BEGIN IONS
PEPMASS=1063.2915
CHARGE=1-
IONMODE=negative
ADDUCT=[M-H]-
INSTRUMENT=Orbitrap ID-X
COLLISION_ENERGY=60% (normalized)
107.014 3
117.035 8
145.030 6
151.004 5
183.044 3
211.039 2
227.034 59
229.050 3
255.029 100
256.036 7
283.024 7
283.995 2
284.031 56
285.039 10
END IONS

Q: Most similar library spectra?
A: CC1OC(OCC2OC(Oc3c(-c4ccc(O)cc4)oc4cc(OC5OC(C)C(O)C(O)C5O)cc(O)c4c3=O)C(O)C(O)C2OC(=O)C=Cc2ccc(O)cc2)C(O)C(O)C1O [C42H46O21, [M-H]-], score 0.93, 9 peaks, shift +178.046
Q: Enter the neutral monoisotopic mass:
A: 1064.3009
Q: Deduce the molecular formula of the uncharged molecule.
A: C48H56O27
Q: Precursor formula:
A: C48H55O27-
Q: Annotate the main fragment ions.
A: 151.004 C7H3O4-; 145.030 C9H5O2-; 117.035 C8H5O-
Q: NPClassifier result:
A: Shikimates and Phenylpropanoids; Flavonoids
Q: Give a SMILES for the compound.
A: CC1OC(OC2C(Oc3c(-c4ccc(O)cc4)oc4cc(OC5OC(CO)C(O)C(OC6OC(CO)C(O)C(O)C6O)C5OC(=O)C=Cc5ccc(O)cc5)cc(O)c4c3=O)OC(CO)C(O)C2O)C(O)C(O)C1O
Q: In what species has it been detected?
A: Allium ursinum
